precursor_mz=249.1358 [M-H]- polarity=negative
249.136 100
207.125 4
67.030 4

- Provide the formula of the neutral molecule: C12H18N4O2
- What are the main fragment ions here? 207.125 C10H15N4O-; 67.030 C3H3N2-
- Rings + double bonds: 6
- Deduced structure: C1CC(NC(=O)c2cnc[nH]2)C(C)CN1C(C)=O
- Which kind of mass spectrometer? Orbitrap ID-X
- CE: 20% (normalized)
